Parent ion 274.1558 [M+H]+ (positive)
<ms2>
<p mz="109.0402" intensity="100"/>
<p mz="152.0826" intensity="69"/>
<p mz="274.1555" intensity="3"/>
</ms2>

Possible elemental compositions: C15H19N3O2 (+2.9 ppm), C9H21F2N3O4 (-5.5 ppm), C10H19F4N3O (+7.7 ppm); 13 CHNOPSFCl formulas within 10 ppm. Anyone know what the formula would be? C15H19N3O2. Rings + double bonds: 8. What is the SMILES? Cc1ccc(OCCNC(=O)c2cnn(C)c2)c(C)c1. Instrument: Bruker timsTOF Pro 2. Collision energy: 20 eV. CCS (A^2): 168.5.
